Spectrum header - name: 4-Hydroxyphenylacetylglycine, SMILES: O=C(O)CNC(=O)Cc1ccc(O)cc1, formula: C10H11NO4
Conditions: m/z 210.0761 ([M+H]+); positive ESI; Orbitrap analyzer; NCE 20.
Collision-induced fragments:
m/z 76.0389 intensidad 0.71 C2H6NO2+
m/z 107.0486 intensidad 1.00 C7H7O+
m/z 136.0755 intensidad 0.03 C8H10NO+
